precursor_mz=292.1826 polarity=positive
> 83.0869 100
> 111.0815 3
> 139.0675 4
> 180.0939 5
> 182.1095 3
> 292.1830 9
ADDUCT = [M+H]+
CANDIDATE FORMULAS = C18H26ClN (-0.2 ppm), C16H22FN3O (+2.2 ppm), C9H19F2N9 (+7.5 ppm), C13H26FN3OS (-9.4 ppm); 11 CHNOPSFCl formulas within 10 ppm
FORMULA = C16H22FN3O
SMILES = CC1(C(=O)N2CCN(c3cccc(F)n3)CC2)CCCC1
INSTRUMENT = Bruker timsTOF Pro 2
COLLISION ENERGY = stepped 20/40/60 eV
CCS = 169.1
